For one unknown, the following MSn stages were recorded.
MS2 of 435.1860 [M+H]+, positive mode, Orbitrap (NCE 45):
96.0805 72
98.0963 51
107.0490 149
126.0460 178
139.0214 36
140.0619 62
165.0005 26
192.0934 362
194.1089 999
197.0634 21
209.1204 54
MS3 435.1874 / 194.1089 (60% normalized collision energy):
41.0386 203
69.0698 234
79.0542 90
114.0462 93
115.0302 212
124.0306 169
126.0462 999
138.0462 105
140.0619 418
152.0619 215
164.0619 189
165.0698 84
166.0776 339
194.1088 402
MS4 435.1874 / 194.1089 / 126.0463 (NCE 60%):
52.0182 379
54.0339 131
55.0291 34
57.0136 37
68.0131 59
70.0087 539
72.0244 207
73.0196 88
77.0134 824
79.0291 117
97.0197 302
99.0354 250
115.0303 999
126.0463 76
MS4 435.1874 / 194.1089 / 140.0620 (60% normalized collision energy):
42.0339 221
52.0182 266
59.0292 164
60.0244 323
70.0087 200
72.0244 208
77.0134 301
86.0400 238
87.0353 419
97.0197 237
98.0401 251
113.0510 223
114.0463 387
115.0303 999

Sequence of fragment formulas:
C21H28FN4O3S+, minus C11H15NO3S gives C10H13FN3+, minus C5H8 gives C5H5FN3+
C21H28FN4O3S+, minus C11H15NO3S gives C10H13FN3+, minus C4H6 gives C6H7FN3+
Anyone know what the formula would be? C21H27FN4O3S
Report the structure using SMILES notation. C(=O)(Cc1ccc(S(=O)(=O)C(C)C)cc1)NCC1CCN(c2ncc(F)cn2)CC1
